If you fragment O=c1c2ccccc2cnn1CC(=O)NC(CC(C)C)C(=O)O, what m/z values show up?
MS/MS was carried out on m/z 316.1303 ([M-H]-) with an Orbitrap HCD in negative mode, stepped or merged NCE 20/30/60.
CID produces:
|Peak m/z|Relative intensity|ion|
|-----|-----|-----|
|41.9979|12|CNO-|
|82.0654|2|C5H8N-|
|102.0339|3||
|116.0496|3||
|130.0862|100|C6H12NO2-|
|131.0366|4||
|132.0444|9||
|141.1022|25||
|144.0443|4|C9H6NO-|
|145.0395|22|C8H5N2O-|
|156.0653|5|C7H10NO3-|
|159.0551|12|C9H7N2O-|
|160.0393|4||
|169.0968|3||
|185.0343|2|C10H5N2O2-|
|185.0916|10||
|187.0498|10|C10H7N2O2-|
|245.1277|3||
|272.1380|2|C15H18N3O2-|
|316.1281|69|C16H18N3O4-|
